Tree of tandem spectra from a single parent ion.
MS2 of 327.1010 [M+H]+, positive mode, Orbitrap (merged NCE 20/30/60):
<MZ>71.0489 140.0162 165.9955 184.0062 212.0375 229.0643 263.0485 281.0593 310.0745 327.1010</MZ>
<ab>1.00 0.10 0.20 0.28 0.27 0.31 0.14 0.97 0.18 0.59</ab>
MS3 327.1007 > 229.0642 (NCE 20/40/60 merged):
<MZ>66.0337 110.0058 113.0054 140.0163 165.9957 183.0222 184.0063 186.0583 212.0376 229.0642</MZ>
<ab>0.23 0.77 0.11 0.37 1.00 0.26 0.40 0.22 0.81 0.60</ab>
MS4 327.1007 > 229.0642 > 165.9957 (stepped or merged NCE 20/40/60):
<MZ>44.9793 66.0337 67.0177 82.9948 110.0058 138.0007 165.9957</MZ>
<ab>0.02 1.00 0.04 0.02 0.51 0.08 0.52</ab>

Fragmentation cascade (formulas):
C14H19N2O5S+ -(C5H6O2)-> C9H13N2O3S+ -(C2H9NO)-> C7H4NO2S+
1. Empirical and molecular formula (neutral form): C14H18N2O5S
2. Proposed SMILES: CCOC(=O)c1sc(NC(=O)C2CCCO2)c(C(N)=O)c1C
3. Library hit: ethyl 4-carbamoyl-3-methyl-5-[(tetrahydrofuran-2-ylcarbonyl)amino]thiophene-2-carboxylate
